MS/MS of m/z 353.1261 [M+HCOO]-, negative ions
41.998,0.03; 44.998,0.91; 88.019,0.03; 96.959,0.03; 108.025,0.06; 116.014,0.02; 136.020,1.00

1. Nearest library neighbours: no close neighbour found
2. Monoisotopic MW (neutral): 308.1285
3. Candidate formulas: C17H16N4O2 (+1.9 ppm), C14H17FN4O3 (-1.9 ppm), C9H20N6O4S (+4.0 ppm), C16H21ClN2O2 (-4.1 ppm); 20 CHNOPSFCl formulas within 5 ppm
4. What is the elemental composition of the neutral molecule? C14H17FN4O3
5. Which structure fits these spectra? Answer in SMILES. NCC1CN(C(=O)NCc2noc3ccc(F)cc23)CCO1
6. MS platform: Orbitrap ID-X
7. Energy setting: NCE 60%
